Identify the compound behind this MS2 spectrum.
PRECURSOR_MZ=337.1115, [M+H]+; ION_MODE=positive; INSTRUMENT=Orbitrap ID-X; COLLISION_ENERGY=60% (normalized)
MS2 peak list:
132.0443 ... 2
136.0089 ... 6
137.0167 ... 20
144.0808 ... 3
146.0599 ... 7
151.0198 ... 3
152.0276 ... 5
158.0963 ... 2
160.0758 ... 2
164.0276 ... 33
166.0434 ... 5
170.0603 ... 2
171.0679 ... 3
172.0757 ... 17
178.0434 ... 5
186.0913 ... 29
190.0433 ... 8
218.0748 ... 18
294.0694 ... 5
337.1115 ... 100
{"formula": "C18H16N4OS", "smiles": "c1ccc2oc(C3CCCN(c4nc5cnccc5s4)C3)nc2c1"}
